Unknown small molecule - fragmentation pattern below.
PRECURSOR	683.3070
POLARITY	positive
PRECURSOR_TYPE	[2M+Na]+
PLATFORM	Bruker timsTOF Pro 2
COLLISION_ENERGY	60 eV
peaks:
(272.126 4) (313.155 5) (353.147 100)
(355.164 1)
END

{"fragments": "353.147 C18H22N2NaO4+; 313.155 C18H21N2O3+", "formula": "C18H22N2O4", "groups": "amide, methoxy, benzene ring, pyrrolidine, furan", "smiles": "CNC(=O)C1(COC)CCCN1C(=O)c1cc2cccc(C)c2o1"}
